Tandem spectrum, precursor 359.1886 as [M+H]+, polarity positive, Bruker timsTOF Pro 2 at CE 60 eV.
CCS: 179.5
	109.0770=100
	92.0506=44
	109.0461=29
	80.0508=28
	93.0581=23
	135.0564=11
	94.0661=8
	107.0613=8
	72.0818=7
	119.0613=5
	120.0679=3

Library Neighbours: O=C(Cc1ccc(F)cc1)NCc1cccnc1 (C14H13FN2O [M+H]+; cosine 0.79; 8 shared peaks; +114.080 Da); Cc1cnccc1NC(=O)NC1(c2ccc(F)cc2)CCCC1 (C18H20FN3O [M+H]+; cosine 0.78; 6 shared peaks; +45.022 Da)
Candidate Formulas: C19H23FN4O2 (+2.3 ppm), C16H27ClF4N2 (+4.0 ppm), C19H32ClO2P (-4.2 ppm), C14H26N6O3S (+7.3 ppm); 61 CHNOPSFCl formulas within 10 ppm
Formula: C19H23FN4O2
Precursor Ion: C19H24FN4O2+
Fragments: 109.0461 C7H6F+, 72.0818 C4H10N+
Smiles: CCCC(NC(=O)NCc1ccc(F)cc1)C(=O)NCc1cccnc1
